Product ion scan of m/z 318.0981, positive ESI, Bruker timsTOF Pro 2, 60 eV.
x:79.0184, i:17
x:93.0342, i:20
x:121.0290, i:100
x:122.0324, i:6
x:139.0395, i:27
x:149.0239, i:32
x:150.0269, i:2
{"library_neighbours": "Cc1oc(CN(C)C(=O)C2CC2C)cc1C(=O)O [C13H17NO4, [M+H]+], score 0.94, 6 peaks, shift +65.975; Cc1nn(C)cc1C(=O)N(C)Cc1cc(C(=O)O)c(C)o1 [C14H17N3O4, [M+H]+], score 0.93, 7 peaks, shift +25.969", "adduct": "[M+H]+", "neutral_mass": "317.0899", "formula": "C16H15NO6", "precursor_ion": "C16H16NO6+", "smiles": "Cc1oc(CN(C)C(=O)c2cccc3c2OCO3)cc1C(=O)O"}
